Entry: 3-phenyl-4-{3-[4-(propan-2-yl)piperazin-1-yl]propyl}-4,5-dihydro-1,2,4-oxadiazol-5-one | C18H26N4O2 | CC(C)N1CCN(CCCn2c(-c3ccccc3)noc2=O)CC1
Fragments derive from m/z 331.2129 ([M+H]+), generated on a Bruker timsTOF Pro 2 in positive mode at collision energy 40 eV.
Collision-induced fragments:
high:
99.093 [C5H11N2+]	131.061 [C8H7N2+]	141.139 [C8H17N2+]	159.092 [C10H11N2+]
mid:
98.097 [C6H12N+]	125.108 [C7H13N2+]	127.123 [C7H15N2+]	169.170 [C10H21N2+]
Ion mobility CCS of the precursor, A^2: 175.7
